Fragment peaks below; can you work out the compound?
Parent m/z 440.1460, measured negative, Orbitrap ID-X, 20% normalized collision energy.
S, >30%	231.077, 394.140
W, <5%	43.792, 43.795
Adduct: [M+HCOO]-
Determine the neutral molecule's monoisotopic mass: 395.1481
Precursor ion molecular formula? C22H22N3O7-
Annotate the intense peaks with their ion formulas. 394.140 C21H20N3O5-, 231.077 C12H11N2O3-
The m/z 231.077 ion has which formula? C12H11N2O3-
What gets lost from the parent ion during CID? CH2O2 (formic acid from the adduct) to 394.140
Which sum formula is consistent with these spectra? C21H21N3O5
RDBE: 13
Functional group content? amide; lactam; benzene ring; pyridine
Compound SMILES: O=C(Nc1cnc2c(c1)COCC2)C1CC(=O)N(c2ccc3c(c2)OCCO3)C1
